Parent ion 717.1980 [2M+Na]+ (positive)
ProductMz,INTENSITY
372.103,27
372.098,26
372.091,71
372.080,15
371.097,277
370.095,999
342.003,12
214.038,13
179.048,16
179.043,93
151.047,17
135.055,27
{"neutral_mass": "347.1052", "formula": "C15H17N5O3S", "smiles": "CC(=O)NCC(=O)NCC(=O)Nc1nnc(Cc2ccccc2)s1", "instrument": "Bruker timsTOF Pro 2", "collision_energy": "20/40/60 eV combined", "ccs": "245.3"}
